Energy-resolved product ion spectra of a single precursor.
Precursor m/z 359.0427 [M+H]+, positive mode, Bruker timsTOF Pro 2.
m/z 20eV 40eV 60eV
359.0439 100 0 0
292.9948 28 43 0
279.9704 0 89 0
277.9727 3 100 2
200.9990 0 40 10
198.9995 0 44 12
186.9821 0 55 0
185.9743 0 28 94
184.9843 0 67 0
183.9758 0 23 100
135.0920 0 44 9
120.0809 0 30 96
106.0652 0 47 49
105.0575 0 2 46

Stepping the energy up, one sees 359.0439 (C14H20BrN2O2S+) lose its lead to 183.9758 (C7H7BrN+).
{"fragments": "292.9948 C9H14BrN2O2S+; 277.9727 C8H11BrN2O2S+; 198.9995 C8H10BrN+; 184.9843 C7H8BrN+; 183.9758 C7H7BrN+; 120.0809 C8H10N+", "formula": "C14H19BrN2O2S", "smiles": "C#CC(C)(C)N(C)S(=O)(=O)c1cc(N(C)C)ccc1Br", "name": "2-bromo-5-(dimethylamino)-N-methyl-N-(2-methylbut-3-yn-2-yl)benzene-1-sulfonamide"}
